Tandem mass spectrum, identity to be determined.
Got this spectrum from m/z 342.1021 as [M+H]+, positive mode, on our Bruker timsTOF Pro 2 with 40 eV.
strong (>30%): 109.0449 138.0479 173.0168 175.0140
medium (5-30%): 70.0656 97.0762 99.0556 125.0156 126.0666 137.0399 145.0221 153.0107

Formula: C15H17ClFN3O3
Groups: amide, benzene ring, aryl fluoride, aryl chloride
Name: 2-(2-chloro-4-fluorophenoxy)-N-[(3-ethyl-1,2,4-oxadiazol-5-yl)methyl]-N-methylpropanamide
Smiles: CCc1noc(CN(C)C(=O)C(C)Oc2ccc(F)cc2Cl)n1
